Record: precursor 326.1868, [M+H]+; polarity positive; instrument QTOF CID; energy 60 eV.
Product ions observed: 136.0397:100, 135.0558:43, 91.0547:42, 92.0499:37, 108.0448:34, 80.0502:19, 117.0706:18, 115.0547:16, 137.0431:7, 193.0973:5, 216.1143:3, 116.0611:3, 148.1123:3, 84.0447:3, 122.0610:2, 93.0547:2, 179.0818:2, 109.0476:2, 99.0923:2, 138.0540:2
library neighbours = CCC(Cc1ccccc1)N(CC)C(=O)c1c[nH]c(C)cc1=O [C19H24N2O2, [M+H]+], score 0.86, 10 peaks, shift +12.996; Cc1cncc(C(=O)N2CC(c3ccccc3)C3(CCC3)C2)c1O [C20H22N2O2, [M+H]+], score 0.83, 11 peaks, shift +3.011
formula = C19H23N3O2
precursor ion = C19H24N3O2+
smiles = c1ncc(C(=O)N2CCN(C)C(Cc3ccccc3)C2)c(O)c1C
name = 3-(3-benzyl-4-methylpiperazine-1-carbonyl)-5-methylpyridin-4-ol
